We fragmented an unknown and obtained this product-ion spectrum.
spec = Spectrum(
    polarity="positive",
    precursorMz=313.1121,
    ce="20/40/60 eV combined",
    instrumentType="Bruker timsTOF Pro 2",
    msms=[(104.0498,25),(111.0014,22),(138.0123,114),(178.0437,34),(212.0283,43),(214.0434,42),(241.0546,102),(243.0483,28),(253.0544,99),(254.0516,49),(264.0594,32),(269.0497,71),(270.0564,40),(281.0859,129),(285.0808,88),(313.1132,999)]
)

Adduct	[M+H]+
Precursor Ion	C16H17N4OS+
Neutral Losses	CH4O (methanol) to 281.0859
Formula	C16H16N4OS
Rdbe	11
Smiles	c1ccc(-c2nsc3c(N4CCC(OC)C4)ncnc23)cc1
